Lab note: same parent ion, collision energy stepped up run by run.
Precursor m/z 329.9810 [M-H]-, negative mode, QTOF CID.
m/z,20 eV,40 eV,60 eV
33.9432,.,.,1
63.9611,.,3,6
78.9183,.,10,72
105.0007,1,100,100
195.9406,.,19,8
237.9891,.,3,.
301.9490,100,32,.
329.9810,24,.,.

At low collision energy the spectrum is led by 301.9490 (C10H9BrNO3S-); at high energy, 105.0007 (C3H5O2S-) takes over.
- What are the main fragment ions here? 301.9490 C10H9BrNO3S-, 195.9406 C7H3BrNO-, 105.0007 C3H5O2S-, 78.9183 Br-
- Chemical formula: C12H14BrNO3S
- Proposed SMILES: O=S(=O)(NC1CCOc2c(Br)cccc21)C1CC1
